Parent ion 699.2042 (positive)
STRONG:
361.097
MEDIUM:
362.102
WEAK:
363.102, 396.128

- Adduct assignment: [2M+Na]+
- Give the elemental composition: C16H16F2N2O4
- Peak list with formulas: 361.097 C16H16F2N2NaO4+
- Double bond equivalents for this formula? 9
- MS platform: Bruker timsTOF Pro 2
- Collision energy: 20 eV
- CCS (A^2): 264.6
